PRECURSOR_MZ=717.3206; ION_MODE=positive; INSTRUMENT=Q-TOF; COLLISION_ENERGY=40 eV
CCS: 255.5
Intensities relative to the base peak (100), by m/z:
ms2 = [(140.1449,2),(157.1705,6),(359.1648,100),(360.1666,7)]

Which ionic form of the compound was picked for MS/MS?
[2M+H]+
Deduce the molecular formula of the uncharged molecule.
C16H26N2O5S
Index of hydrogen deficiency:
5
Candidate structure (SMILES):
CCCCN1CCC(NS(=O)(=O)c2c(C)oc(C)c2C(=O)O)CC1
Compound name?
4-[(1-butylpiperidin-4-yl)sulfamoyl]-2,5-dimethylfuran-3-carboxylic acid
